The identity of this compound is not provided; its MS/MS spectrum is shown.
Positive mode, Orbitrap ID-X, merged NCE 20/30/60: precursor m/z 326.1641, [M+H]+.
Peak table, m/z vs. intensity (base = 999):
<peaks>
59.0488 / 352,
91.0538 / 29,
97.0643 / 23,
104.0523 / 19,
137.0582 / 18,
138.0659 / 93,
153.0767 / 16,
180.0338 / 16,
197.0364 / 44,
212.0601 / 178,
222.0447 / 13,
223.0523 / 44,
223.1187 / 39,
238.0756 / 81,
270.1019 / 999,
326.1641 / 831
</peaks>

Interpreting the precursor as [M+H]+ gives M = 326.1641 - 1.0073, i.e. 325.1568 Da.
How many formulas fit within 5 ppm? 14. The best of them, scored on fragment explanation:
C12H25FN3O4P +0.5 ppm, 87%
C14H23N5O2S -1.3 ppm, 100%
C14H29ClNO3P -1.6 ppm, 85%
Result: C14H23N5O2S explains the most MS/MS signal at -1.3 ppm, RDBE 6.
Main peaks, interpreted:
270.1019 C10H16N5O2S+, loss of C4H8
238.0756 C9H12N5OS+, loss of C5H12O
212.0601 C7H10N5OS+, loss of C7H14O
59.0488 C3H7O+, loss of C11H17N5OS
Output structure n1(C)cc(-c2nnc(SC(C)CC)n2CCOC)c(OC)n1, formula C14H23N5O2S.
